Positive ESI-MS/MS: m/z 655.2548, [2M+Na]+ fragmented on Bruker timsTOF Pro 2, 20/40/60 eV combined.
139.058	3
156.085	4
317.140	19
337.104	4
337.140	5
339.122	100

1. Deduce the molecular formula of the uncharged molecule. C19H16N4O
2. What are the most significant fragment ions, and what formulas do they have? 339.122 C19H16N4NaO+
3. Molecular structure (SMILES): c1(C(C)C)ccc(-c2nn3cnc4ccccc4c3nc2=O)cc1
4. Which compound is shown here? 3-[4-(propan-2-yl)phenyl]-2H-[1,2,4]triazino[2,3-c]quinazolin-2-one
